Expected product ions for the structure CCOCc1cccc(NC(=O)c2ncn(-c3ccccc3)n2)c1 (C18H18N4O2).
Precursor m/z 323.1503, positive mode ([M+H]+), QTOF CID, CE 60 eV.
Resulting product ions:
      Mass norm. int.        ion
    77.039         85      C6H5+
    89.039         18      C7H5+
    91.042         22     C6H5N+
    92.048         30     C6H6N+
   104.050         80     C7H6N+
   131.061         40
   132.045        100    C8H6NO+
   159.043         12
   159.054          9
   166.078          9
   172.051         81   C9H6N3O+
   178.080         14
   190.067         13
   193.088         15
   204.088         17
   208.075         10
   219.090         11
CCS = 279.2
